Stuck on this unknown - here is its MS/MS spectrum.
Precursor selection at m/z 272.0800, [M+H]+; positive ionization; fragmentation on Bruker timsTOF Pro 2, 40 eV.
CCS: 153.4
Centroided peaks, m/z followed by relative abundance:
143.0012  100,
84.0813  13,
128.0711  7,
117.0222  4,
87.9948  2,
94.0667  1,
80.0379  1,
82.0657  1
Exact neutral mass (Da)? 271.0724
What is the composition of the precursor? C11H15ClN3O3+
Which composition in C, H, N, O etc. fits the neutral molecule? C11H14ClN3O3
Structure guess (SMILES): Cn1ncc(Cl)c1C(=O)N1CCCC(C(=O)O)C1
